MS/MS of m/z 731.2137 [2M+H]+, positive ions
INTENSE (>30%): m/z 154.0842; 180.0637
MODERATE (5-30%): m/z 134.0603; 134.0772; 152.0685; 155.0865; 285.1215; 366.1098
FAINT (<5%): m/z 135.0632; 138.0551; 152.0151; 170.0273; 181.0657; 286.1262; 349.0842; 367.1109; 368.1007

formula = C14H18F3N3O3S
groups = sulfonamide; urea; benzene ring; piperidine; trifluoromethyl
smiles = NS(=O)(=O)c1cccc(CNC(=O)N2CCC(C(F)(F)F)CC2)c1
instrument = Bruker timsTOF Pro 2
collision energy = 60 eV
ccs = 243.9
